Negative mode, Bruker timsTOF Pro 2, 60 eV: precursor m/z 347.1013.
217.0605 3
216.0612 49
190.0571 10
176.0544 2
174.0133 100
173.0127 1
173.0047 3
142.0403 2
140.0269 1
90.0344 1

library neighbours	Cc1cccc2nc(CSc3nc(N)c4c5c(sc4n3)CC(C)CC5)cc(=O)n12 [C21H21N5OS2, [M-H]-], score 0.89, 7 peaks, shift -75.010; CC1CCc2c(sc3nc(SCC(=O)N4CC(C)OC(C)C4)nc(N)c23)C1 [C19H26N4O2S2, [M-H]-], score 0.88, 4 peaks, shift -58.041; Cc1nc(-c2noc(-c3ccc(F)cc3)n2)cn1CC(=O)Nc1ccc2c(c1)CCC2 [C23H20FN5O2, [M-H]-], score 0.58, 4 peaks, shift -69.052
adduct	[M-H]-
neutral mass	348.1079
formula	C16H20N4OS2
groups	amide; thioether; thiophene; pyrimidine
smiles	CC1CCc2c(sc3nc(SCC(=O)N4CCC4)nc(N)c23)C1
